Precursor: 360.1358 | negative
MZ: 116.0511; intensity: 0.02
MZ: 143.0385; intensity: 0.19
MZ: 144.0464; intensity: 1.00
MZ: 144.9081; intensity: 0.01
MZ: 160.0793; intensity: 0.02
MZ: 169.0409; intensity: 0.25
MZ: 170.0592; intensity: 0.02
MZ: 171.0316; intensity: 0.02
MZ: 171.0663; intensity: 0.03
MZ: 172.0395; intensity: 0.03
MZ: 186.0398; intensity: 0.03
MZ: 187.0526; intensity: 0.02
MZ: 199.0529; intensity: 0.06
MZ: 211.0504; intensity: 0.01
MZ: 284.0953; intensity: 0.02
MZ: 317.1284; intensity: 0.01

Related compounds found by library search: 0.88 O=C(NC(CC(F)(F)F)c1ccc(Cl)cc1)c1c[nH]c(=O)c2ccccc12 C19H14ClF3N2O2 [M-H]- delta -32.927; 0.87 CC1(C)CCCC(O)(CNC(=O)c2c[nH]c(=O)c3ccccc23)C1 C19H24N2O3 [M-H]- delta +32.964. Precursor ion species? [M-H]-. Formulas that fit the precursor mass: C21H19N3O3 (+1.2 ppm), C18H23ClF3NO (+2.9 ppm), C12H24N7O2PS (-5.3 ppm), C21H22ClF2N (+6.1 ppm), C10H27N5O5S2 (-6.3 ppm); 81 CHNOPSFCl formulas within 10 ppm. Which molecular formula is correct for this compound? C21H19N3O3. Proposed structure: NC(=O)C1CN(C(=O)c2c[nH]c(=O)c3ccccc23)CC1c1ccccc1. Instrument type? Bruker timsTOF Pro 2. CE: 60 eV. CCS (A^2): 198.4.
